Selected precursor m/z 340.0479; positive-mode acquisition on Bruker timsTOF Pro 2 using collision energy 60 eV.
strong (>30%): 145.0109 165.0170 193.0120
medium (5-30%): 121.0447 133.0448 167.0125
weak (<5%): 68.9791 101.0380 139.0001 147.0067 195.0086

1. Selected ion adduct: [M+H]+
2. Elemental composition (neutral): C15H14FNO3S2
3. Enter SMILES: Cc1c(C(=O)NC2(C(=O)O)CCSC2)sc2cccc(F)c12
4. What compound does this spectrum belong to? 3-(4-fluoro-3-methyl-1-benzothiophene-2-amido)thiolane-3-carboxylic acid
